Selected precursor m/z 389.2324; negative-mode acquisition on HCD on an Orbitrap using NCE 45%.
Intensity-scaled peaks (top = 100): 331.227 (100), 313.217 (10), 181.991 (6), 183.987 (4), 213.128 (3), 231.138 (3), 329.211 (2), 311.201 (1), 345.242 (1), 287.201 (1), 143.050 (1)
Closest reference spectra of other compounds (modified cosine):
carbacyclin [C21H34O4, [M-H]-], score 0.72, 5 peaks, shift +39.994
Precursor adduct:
[M-H]-
Monoisotopic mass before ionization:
390.2406
Give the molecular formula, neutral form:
C23H34O5
Annotate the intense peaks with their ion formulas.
331.227 C21H31O3-; 313.217 C21H29O2-
m/z 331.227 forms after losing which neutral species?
C2H2O2
RDBE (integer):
7
Compound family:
Phenoxyacetic acid derivatives
SMILES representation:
O(CC(=O)O)c1cccc2c1CC1CC(O)C(CCC(O)CCCCC)C1C2
Identify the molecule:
Treprostinil
